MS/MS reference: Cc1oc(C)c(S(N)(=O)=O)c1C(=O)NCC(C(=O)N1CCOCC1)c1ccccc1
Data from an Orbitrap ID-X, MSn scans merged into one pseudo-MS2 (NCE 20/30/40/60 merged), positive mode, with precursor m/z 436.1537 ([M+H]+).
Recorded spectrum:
Dominant: m/z 202.017 / 231.043 / 349.085
Intermediate: m/z 43.018 / 103.054 / 110.060 / 120.081 / 131.049 / 139.039 / 156.042 / 220.028 / 321.090
